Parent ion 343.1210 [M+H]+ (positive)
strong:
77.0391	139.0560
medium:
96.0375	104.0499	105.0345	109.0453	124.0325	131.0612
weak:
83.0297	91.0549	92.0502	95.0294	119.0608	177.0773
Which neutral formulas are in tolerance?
C9H17ClF2N8O2 (+1.8 ppm), C17H15FN4O3 (+2.6 ppm), C11H16FN8O2P (+5.7 ppm), C11H24Cl2N6S (-6.7 ppm); 76 CHNOPSFCl formulas within 10 ppm
Molecular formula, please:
C17H15FN4O3
State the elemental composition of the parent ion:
C17H16FN4O3+
What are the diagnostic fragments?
109.0453 = fluorobenzyl, 77.0391 = phenyl
What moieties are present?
ester, methoxy, benzene ring, aryl fluoride
Predicted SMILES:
O(Cc1nnnn1-c1ccccc1)C(=O)Cc1ccc(OC)c(F)c1
Which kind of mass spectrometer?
Bruker timsTOF Pro 2
Which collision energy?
60 eV
Collision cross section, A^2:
174.1
